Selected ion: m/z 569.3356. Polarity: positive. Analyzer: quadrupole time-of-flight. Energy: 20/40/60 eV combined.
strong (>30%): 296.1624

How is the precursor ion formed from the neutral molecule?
[2M+Na]+
What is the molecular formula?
C17H23NO2
